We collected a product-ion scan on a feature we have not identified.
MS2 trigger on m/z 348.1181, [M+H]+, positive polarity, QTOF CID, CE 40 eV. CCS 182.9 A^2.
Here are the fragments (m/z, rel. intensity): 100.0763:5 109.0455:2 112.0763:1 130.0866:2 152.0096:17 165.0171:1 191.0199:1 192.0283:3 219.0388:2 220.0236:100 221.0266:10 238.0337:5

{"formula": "C17H18FN3O2S", "groups": "amide, benzene ring, thiazole, aryl fluoride", "smiles": "CCNC(=O)C1CN(C(=O)c2csc(Cc3cccc(F)c3)n2)C1"}
